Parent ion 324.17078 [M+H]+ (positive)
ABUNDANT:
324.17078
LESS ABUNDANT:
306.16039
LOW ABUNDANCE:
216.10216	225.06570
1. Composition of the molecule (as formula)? C19H21N3O2
2. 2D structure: Cc1ccnc(NC(=O)c2cccc(NC(=O)C3CCCC3)c2)c1
3. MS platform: Orbitrap ID-X
4. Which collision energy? 20% (normalized)
